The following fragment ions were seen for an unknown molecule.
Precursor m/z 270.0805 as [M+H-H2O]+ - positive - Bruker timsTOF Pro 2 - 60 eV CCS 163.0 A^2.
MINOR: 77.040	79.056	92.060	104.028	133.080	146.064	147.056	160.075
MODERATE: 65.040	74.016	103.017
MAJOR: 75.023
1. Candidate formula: C12H17NO5S
2. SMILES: CCOC(=O)c1ccc(S(=O)(=O)NC(C)CO)cc1
